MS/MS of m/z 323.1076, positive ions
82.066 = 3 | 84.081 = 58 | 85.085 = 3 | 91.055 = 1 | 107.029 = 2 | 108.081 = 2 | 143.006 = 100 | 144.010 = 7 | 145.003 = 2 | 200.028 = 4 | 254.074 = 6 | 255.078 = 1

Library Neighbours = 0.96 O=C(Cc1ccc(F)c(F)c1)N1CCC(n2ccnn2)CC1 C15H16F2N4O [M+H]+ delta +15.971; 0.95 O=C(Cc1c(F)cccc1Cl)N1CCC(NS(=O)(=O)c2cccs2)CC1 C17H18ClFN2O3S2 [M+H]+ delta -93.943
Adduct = [M+H]+
Formula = C15H16ClFN4O
Fragments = 254.074 C13H14ClFNO+, 200.028 C9H8ClFNO+, 143.006 C7H5ClF+, 84.081 C5H10N+
Diagnostic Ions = 84.081 = tetrahydropyridinium (piperidine type)
Groups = amide, benzene ring, piperidine, aryl fluoride, aryl chloride
Smiles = O=C(Cc1ccc(F)cc1Cl)N1CCC(n2ccnn2)CC1
Instrument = Bruker timsTOF Pro 2
Collision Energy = 40 eV
Ccs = 169.5
